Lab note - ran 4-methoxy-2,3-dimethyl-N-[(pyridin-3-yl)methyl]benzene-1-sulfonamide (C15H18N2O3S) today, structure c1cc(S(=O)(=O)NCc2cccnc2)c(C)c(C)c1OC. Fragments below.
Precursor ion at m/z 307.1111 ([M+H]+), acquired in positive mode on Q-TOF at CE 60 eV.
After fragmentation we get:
77.039 3
78.034 3
79.042 70
80.050 46
91.055 5
92.050 3
93.058 5
103.055 2
105.045 3
105.070 2
107.061 100
121.066 5
CCS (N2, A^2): 175.6
